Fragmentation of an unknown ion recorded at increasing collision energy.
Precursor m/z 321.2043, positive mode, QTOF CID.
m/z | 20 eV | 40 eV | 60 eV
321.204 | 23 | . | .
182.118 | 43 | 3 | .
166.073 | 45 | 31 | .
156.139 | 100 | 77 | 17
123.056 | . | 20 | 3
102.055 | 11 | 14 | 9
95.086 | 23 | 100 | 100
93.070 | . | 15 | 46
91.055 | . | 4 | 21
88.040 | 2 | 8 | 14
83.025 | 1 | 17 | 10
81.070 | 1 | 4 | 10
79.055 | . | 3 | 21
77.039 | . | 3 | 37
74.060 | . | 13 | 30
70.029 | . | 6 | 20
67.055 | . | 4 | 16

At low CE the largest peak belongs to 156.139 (C9H18NO+); by high CE, 95.086 (C7H11+) is largest.
ADDUCT	[M+H]+
FORMULA	C15H24N6O2
SMILES	O=C(NCc1nnnn1C1CC1)N1CCOCC(C2CCC2)C1
